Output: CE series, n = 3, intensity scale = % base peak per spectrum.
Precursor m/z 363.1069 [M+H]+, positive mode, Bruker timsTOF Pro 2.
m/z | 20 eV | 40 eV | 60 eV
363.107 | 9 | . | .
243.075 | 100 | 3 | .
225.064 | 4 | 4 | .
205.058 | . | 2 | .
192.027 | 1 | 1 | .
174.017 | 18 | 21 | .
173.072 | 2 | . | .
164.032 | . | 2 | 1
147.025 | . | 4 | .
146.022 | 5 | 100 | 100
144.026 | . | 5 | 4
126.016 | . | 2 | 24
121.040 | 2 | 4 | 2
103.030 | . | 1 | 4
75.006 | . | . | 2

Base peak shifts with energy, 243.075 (C11H10F3N2O+) first, then 146.022 (C6H3F3N+) at the top of the ramp.
Formula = C17H13F3N4O2
Smiles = N#Cc1ccc(OC2CCN(C(=O)c3cccc(C(F)(F)F)n3)C2)nc1
